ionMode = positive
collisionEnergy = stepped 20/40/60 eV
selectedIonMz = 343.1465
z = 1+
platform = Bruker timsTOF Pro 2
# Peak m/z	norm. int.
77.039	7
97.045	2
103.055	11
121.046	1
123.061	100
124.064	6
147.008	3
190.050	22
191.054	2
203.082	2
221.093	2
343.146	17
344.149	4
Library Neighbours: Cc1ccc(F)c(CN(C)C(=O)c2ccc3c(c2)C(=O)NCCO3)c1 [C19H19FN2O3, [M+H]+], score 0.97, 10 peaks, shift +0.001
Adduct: [M+H]+
Formula: C19H19FN2O3
Fragments: 190.050 C10H8NO3+; 147.008 C8H3O3+; 123.061 C8H8F+
Smiles: Cc1cc(F)ccc1CN(C)C(=O)c1ccc2c(c1)C(=O)NCCO2
Name: N-[(4-fluoro-2-methylphenyl)methyl]-N-methyl-5-oxo-2,3,4,5-tetrahydro-1,4-benzoxazepine-7-carboxamide
